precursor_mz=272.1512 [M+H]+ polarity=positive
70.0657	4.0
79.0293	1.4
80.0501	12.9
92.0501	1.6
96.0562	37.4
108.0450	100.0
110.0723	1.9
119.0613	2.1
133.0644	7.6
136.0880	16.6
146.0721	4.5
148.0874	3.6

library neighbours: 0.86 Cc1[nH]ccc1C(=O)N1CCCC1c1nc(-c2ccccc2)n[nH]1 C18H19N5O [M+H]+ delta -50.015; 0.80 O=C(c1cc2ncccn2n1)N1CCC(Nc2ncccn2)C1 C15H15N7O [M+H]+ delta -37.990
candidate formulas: C14H17N5O (+2.3 ppm), C12H22N3O2P (-3.8 ppm), C11H23F2NO2S (+8.0 ppm), C10H23ClFN3O2 (-8.7 ppm); 13 CHNOPSFCl formulas within 10 ppm
formula: C14H17N5O
fragments: 136.0880 C7H10N3+, 108.0450 C6H6NO+, 96.0562 C4H6N3+
groups: amide; pyrrolidine
smiles: Cc1[nH]ccc1C(=O)N1CCCC1c1ccc(N)nn1
instrument: Bruker timsTOF Pro 2
collision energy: 60 eV
ccs: 162.8
